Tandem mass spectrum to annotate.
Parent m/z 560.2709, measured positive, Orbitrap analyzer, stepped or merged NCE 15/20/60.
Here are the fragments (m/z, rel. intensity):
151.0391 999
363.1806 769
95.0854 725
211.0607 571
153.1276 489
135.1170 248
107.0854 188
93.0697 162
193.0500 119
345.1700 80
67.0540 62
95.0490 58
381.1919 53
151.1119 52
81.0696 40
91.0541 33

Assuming [M+NH4]+, what neutral mass results? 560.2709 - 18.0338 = 542.2371 Da.
5 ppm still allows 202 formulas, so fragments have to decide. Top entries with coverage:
C22H35ClN8O6 +0.5 ppm, 100%
C25H36F2N4O5S -0.7 ppm, 100%
C21H35N8O7P +0.8 ppm, 100%
C20H37ClF2N8O3S +0.9 ppm, 99%
C26H38O12 +1.4 ppm, 98%
Fragment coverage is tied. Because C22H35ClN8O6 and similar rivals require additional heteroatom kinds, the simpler C26H38O12 is chosen (+1.4 ppm; RDBE 8).
With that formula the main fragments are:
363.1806 C20H27O6+, loss of C6H15NO6
345.1700 C20H25O5+, loss of C6H17NO7
211.0607 C10H11O5+, loss of C16H31NO7
193.0500 C10H9O4+, loss of C16H33NO8
151.0391 C8H7O3+, loss of C18H35NO9
Product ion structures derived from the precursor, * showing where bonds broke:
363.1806 *C1OC=C2C(=O)OC3CC(C(C)CO)C(COC(=O)CC2C1=CC)C3C
345.1700 *CC(C)C1CC2OC(=O)C3=COC(*)C(=CC)C3CC(=O)OCC1C2C
Structure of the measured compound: Jasminin, C26H38O12, CC=C1C(OC2OC(CO)C(O)C(O)C2O)OC=C2C(=O)OC3CC(C(C)CO)C(COC(=O)CC21)C3C.
Biosynthetic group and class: Terpenoids / Monoterpenoids
